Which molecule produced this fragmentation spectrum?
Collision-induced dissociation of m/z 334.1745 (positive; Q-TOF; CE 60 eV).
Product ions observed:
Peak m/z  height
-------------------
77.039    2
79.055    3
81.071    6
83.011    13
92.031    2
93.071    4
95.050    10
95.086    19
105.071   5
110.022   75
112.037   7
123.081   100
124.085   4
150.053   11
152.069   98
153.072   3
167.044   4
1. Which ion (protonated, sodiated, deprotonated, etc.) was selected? [M+H]+
2. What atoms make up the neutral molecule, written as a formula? C15H22F3N3O2
3. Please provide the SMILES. Cc1cc(C(C)NC(=O)NC2CCN(CC(F)(F)F)C2)c(C)o1
